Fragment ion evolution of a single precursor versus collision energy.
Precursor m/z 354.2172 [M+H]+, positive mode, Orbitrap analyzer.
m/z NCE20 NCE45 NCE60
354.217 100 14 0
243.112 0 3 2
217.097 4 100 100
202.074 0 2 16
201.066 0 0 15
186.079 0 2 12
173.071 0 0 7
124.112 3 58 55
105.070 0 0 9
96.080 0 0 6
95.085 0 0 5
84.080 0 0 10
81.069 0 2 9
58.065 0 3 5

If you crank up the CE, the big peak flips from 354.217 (C21H28N3O2+) to 217.097 (C12H13N2O2+).
1. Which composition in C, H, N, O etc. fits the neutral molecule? C21H27N3O2
2. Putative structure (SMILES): c1(N2CC(N3CC4CCCC4C3)C2)ccnc2cc(OC)c(OC)cc12
